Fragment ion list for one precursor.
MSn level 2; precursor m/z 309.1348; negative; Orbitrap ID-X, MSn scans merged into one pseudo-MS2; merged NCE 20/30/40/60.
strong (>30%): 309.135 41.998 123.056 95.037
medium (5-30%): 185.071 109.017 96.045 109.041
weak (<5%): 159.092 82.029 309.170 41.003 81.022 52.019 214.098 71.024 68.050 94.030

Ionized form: [M-H]-
What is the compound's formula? C17H18N4O2
What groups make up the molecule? amide; benzene ring; indole
2D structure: Cc1ccc(=O)n(CC(=O)NCCc2c[nH]c3ccccc23)n1
